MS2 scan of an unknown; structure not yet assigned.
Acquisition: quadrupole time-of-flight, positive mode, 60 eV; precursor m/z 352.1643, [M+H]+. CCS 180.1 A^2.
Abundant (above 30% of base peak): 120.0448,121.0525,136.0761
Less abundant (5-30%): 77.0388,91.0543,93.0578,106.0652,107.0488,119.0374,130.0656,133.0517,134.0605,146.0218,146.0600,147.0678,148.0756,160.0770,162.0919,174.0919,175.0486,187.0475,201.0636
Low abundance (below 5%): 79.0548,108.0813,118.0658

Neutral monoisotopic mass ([M+H]+): 352.1643 - 1.0073 = 351.1570 Da
Elemental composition C18H20F3N3O (+3.4 ppm, RDBE 9), picked from 50 formulas within 10 ppm.
Interpreting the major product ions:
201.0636 C9H8F3N2+, loss of C9H13NO
174.0919 C11H12NO+, loss of C7H9F3N2
146.0218 C6H3F3N+, loss of C12H18N2O
136.0761 C8H10NO+, loss of C10H11F3N2
134.0605 C8H8NO+, loss of C10H13F3N2
121.0525 C7H7NO+, loss of C11H14F3N2
120.0448 C7H6NO+, loss of C11H15F3N2
93.0578 C6H7N+, loss of C12H14F3N2O
77.0388 C6H5+, loss of C12H16F3N3O; phenyl
Proposed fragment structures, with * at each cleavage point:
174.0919 *Oc1ccccc1N1CCC(*)CC1
146.0218 *c1cc(C(F)(F)F)ccn1
121.0525 *N(*)c1ccccc1OC
120.0448 *N(*)c1ccccc1OC
Output: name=N-[1-(2-methoxyphenyl)piperidin-4-yl]-4-(trifluoromethyl)pyridin-2-amine; formula=C18H20F3N3O; smiles=COc1ccccc1N1CCC(Nc2cc(C(F)(F)F)ccn2)CC1
